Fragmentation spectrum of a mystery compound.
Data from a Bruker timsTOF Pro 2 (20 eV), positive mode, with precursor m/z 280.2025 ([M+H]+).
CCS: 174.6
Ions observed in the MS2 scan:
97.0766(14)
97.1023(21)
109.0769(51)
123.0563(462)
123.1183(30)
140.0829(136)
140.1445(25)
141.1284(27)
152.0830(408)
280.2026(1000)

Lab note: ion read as [M+H]+, so M = 280.2025 - 1.0073 = 279.1952 Da.
With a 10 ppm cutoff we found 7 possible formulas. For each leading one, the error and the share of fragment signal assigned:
C15H25N3O2 +2.0 ppm, 97%
C12H26FN3O3 -2.1 ppm, 6%
C13H30NO3P -4.0 ppm, 6%
On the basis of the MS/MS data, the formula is C15H25N3O2 (+2.0 ppm; 5 rings and double bonds).
Given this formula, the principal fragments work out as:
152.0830 C7H10N3O+, loss of C8H16O
140.0829 C6H10N3O+, loss of C9H16O
123.0563 C6H7N2O+, loss of C9H19NO
Putative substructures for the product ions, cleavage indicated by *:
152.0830 *CNC(=O)c1cc(C)nn1C
140.0829 *NC(=O)c1cc(C)nn1C
123.0563 *C(=O)c1cc(C)nn1C
This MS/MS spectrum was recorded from Cc1cc(C(=O)NCC2CCOC2C(C)(C)C)n(C)n1, which has the formula C15H25N3O2.
